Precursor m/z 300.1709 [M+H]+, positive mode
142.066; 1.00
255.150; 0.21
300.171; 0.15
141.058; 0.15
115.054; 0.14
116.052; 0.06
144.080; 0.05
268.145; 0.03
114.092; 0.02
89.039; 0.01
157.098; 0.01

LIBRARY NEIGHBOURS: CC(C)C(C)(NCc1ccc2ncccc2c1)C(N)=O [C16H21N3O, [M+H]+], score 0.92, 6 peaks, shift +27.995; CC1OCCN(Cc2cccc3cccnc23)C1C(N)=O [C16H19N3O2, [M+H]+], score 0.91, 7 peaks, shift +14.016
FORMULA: C17H21N3O2
SMILES: C1CCC(COC)(C(N)=O)N1Cc1ccc2ncccc2c1
INSTRUMENT: Bruker timsTOF Pro 2
COLLISION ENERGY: stepped 20/40/60 eV
CCS: 172.0
